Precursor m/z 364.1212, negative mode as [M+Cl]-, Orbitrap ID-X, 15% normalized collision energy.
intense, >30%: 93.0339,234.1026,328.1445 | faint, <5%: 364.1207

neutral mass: 329.1528
candidate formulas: C13H29ClNO4P (-1.4 ppm), C11H17F2N9O (-1.9 ppm), C21H19N3O (-3.1 ppm); 20 CHNOPSFCl formulas within 5 ppm
formula: C21H19N3O
groups: aniline nitrogen; benzene ring; imidazole
smiles: c1ccc(Nc2nc3ccccc3n2CCOc2ccccc2)cc1
name: N-[1-(2-phenoxyethyl)-1H-benzimidazol-2-yl]-N-phenylamine
